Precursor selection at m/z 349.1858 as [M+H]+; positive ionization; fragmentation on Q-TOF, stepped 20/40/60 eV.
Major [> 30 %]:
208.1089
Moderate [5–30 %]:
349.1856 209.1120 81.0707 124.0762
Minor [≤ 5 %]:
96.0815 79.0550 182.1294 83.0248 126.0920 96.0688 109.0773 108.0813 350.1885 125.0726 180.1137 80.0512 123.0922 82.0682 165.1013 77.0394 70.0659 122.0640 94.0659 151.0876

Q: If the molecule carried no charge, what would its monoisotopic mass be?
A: 348.1773
Q: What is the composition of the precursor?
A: C15H24F3N4O2+
Q: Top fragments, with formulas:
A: 208.1089 C10H14N3O2+, 124.0762 C7H10NO+, 81.0707 C6H9+
Q: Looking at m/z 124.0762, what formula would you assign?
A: C7H10NO+
Q: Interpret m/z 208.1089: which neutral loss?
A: C5H10F3N
Q: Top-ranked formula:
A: C15H23F3N4O2
Q: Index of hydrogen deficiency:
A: 5
Q: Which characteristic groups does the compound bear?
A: urea; piperidine; trifluoromethyl
Q: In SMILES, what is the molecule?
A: Cc1noc(CC2CCCN(C(=O)NC(C(C)C)C(F)(F)F)C2)n1
